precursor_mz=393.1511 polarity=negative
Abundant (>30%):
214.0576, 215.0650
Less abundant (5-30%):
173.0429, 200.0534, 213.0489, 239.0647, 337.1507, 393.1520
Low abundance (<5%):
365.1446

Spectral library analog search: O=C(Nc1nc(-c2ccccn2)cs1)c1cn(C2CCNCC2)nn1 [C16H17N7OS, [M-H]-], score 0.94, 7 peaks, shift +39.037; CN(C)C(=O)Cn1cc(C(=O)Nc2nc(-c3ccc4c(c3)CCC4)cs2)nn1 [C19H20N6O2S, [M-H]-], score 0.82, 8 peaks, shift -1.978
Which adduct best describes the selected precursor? [M-H]-
Empirical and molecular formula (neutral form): C20H22N6OS
Which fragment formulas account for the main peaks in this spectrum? 215.0650 C12H11N2S-; 214.0576 C12H10N2S-; 200.0534 C12H10NS-
IHD? 13
Can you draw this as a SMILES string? O=C(Nc1nc(-c2ccc3c(c2)CCC3)cs1)c1cn(C2CCNCC2)nn1
Instrument: Bruker timsTOF Pro 2
Which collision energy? stepped 20/40/60 eV
CCS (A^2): 215.9
